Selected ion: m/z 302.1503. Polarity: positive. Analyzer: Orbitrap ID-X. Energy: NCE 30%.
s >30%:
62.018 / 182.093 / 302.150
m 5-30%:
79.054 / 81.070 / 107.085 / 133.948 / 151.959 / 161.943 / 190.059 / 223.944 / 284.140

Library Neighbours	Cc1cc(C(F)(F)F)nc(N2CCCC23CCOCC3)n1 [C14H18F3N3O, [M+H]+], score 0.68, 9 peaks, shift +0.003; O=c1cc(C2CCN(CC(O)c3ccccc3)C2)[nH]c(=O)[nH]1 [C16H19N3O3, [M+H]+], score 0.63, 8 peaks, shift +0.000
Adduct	[M+H]+
Neutral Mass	301.1426
Candidate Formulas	C8H21ClFN7O2 (+0.3 ppm), C16H19N3O3 (+1.3 ppm), C14H24NO4P (-4.2 ppm); 16 CHNOPSFCl formulas within 5 ppm
Formula	C16H19N3O3
